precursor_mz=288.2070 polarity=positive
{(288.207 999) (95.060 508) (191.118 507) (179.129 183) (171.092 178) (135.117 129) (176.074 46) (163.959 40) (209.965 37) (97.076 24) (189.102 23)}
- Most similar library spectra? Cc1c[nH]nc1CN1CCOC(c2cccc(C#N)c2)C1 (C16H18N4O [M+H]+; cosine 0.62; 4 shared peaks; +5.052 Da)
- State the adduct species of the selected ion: [M+H]+
- Which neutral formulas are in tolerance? C17H25N3O (-0.1 ppm), C14H26FN3O2 (-4.1 ppm), C12H25F4N3 (+4.4 ppm); 4 CHNOPSFCl formulas within 5 ppm
- Candidate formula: C17H25N3O
- From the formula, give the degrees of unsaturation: 7
- Inferred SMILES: C1C2CC(O)CN2c2ncccc2CN1CC1CCCC1
- Instrument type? Orbitrap ID-X
- Energy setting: 20% (normalized)
